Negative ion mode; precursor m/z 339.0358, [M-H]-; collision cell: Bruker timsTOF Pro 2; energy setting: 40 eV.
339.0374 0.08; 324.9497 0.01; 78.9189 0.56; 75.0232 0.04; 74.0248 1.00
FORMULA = C14H17BrN2O3
PRECURSOR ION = C14H16BrN2O3-
NAME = 2-(2-{[(3-bromophenyl)methyl](cyclopropyl)amino}acetamido)acetic acid
SMILES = O=C(O)CNC(=O)CN(Cc1cccc(Br)c1)C1CC1
